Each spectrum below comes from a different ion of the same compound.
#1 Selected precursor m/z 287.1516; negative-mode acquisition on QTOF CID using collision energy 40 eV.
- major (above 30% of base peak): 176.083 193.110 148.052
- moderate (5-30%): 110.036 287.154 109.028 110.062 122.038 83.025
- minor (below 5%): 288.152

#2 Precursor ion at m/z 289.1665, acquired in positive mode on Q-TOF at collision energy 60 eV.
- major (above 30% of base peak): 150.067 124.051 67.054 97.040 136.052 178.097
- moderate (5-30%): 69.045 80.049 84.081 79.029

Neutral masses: 288.1589 from 287.1516 as [M-H]-; 288.1592 from 289.1665 as [M+H]+.
{"formula": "C15H20N4O2", "fragments": "from the [M+H]+ precursor, 150.067 C7H8N3O+, 136.052 C6H6N3O+, 124.051 C5H6N3O+, 97.040 C4H5N2O+, 67.054 C5H7+", "smiles": "O=C(NC1CCCN(c2ncc[nH]c2=O)C1)C1CC=CC1", "name": "N-[1-(3-oxo-3,4-dihydropyrazin-2-yl)piperidin-3-yl]cyclopent-3-ene-1-carboxamide"}
